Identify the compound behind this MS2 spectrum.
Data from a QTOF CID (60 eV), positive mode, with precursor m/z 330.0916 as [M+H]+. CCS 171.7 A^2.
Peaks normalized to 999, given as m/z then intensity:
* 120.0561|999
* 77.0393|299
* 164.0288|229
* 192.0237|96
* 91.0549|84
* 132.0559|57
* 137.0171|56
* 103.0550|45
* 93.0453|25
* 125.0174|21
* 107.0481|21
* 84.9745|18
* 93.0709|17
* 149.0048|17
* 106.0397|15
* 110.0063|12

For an [M+H]+ ion, the uncharged species has mass 330.0916 - 1.0073 = 329.0843 Da.
How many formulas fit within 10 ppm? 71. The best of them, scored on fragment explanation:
C9H15N9OS2 +0.7 ppm, 100%
C13H16FN3O4S -0.7 ppm, 100%
C16H15N3O3S +2.8 ppm, 100%
Tie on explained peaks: C16H15N3O3S vs C9H15N9OS2. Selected C16H15N3O3S at +2.8 ppm, RDBE 11.
Reading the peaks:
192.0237 C8H6N3OS+, loss of C8H10O2
164.0288 C7H6N3S+, loss of C9H10O3
103.0550 C8H7+, loss of C8H9N3O3S
91.0549 C7H7+, loss of C9H9N3O3S
77.0393 C6H5+, loss of C10H11N3O3S; phenyl
Here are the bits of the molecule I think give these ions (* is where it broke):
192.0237 *C(=O)c1csc(-c2cnn(C)c2)n1
164.0288 *c1csc(-c2cnn(C)c2)n1
77.0393 *c1ccccc1
Result: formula C16H15N3O3S, SMILES n1c(C(=O)OCCOc2ccccc2)csc1-c1cnn(C)c1
